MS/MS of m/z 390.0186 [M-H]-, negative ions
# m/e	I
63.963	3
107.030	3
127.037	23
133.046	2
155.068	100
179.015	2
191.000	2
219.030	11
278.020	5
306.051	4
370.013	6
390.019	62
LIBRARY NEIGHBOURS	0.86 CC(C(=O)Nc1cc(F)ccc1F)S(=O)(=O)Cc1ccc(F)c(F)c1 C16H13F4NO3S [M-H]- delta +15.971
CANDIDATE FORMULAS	C16H13ClF3NO3S (+0.5 ppm), C15H16F2NO3PS2 (-4.7 ppm), C10H16F2N3O5PS2 (+5.6 ppm); 202 CHNOPSFCl formulas within 10 ppm
FORMULA	C16H13ClF3NO3S
SMILES	CC(C(=O)Nc1ccc(Cl)cc1F)S(=O)(=O)Cc1ccc(F)c(F)c1
INSTRUMENT	Bruker timsTOF Pro 2
COLLISION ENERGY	stepped 20/40/60 eV
CCS	181.1
